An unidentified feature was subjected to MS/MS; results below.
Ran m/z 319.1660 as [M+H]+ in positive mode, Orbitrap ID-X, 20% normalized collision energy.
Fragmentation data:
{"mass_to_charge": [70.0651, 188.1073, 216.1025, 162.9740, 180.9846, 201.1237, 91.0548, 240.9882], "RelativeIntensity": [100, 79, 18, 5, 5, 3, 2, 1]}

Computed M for [M+H]+: 319.1660 - 1.0073 = 318.1587
5 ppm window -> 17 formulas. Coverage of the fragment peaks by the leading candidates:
C10H22N8O2S +0.3 ppm, 58%
C8H24FN6O4P +2.1 ppm, 93%
C17H22N2O4 +2.4 ppm, 95%
Tied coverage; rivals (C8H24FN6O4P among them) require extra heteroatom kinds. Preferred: C17H22N2O4, +2.4 ppm, RDBE 8.
Annotated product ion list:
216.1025 C13H14NO2+, loss of C4H9NO2
188.1073 C12H14NO+, loss of C5H9NO3
70.0651 C4H8N+, loss of C13H15NO4; pyrrolinium (proline/pyrrolidine immonium)
Class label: Amino acids, peptides, and analogues
Conclusion: Noopept, C17H22N2O4, CCOC(=O)CNC(=O)C1CCCN1C(=O)Cc1ccccc1.
Note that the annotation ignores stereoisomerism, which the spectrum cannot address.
